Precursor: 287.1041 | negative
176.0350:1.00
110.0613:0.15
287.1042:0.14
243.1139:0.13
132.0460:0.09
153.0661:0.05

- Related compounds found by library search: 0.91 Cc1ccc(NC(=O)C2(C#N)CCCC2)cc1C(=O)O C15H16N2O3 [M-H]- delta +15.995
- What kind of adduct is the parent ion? [M-H]-
- Formula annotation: C15H16N2O4
- What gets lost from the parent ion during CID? CO2 (carbon dioxide) to 243.1139
- Does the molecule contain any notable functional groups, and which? carboxylic acid; amide; nitrile; benzene ring
- What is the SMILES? N#CC1(C(=O)NCc2cccc(C(=O)O)c2)CCOCC1
- Which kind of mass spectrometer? Bruker timsTOF Pro 2
- Which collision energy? 20 eV
- Collision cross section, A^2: 174.2
